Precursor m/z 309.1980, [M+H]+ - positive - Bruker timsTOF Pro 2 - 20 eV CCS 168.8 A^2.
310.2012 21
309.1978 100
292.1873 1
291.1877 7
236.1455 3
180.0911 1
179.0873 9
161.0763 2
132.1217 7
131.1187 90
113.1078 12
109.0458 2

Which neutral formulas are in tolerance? C17H25FN2O2 (+2.3 ppm), C15H30FO3P (-3.0 ppm), C12H23F3N6 (-9.4 ppm); 15 CHNOPSFCl formulas within 10 ppm
Molecular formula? C17H25FN2O2
Ion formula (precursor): C17H26FN2O2+
Loss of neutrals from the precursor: H2O (water) to 291.1877
functional_groups: amide; alcohol; tertiary amine; benzene ring; piperazine; aryl fluoride
SMILES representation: CC(CC(=O)N1CCN(C)CC1CO)Cc1cccc(F)c1
Identity: 4-(3-fluorophenyl)-1-[2-(hydroxymethyl)-4-methylpiperazin-1-yl]-3-methylbutan-1-one
